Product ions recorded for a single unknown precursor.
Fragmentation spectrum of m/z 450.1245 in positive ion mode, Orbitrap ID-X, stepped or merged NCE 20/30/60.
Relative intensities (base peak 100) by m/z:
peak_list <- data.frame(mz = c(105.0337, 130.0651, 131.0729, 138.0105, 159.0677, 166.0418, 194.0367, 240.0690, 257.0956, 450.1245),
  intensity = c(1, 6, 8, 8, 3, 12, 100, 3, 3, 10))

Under [M+H]+, neutral M equals 450.1245 - 1.0073 = 449.1172 Da.
Accurate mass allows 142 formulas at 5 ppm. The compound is C21H24ClN3O4S (-0.8 ppm, 11 rings plus double bonds).
With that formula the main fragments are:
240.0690 C11H14NO3S+, loss of C10H11ClN2O
194.0367 C10H9ClNO+, loss of C11H16N2O3S
166.0418 C9H9ClN+, loss of C12H16N2O4S
138.0105 C7H5ClN+, loss of C14H20N2O4S
131.0729 C9H9N+, loss of C12H16ClN2O4S
130.0651 C9H8N+, loss of C12H17ClN2O4S
Likely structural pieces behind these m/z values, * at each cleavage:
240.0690 *C(=O)c1ccc(S(=O)(=O)N(CC)CC)cc1
194.0367 *C1CC(=O)N(c2ccc(Cl)cc2)C1
138.0105 *CN(*)c1ccc(Cl)cc1
Note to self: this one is CCN(CC)S(=O)(=O)c1ccc(C(=O)NC2CC(=O)N(c3ccc(Cl)cc3)C2)cc1, C21H24ClN3O4S.
